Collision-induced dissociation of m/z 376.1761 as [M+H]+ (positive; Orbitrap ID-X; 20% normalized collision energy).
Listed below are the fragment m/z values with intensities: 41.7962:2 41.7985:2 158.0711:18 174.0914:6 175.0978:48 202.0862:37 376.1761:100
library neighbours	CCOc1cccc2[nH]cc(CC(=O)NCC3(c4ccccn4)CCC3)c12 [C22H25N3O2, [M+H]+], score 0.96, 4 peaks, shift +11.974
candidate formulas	C11H27FN5O6P (+1.4 ppm), C13H22F5N5O2 (-1.4 ppm), C21H21N5O2 (-1.9 ppm), C12H23FN9O2P (-2.2 ppm), C19H20F3N5 (+4.6 ppm); 37 CHNOPSFCl formulas within 5 ppm
formula	C21H21N5O2
smiles	O=C(CCC1Cc2ccccc2NC1=O)NCc1ccc(-n2ccnc2)nc1
